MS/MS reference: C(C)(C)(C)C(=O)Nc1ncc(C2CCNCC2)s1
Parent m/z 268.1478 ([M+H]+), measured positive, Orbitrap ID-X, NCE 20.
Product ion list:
57.0698 <5>; 108.0806 <14>; 167.0637 <6>; 185.0743 <3>; 268.1479 <100>
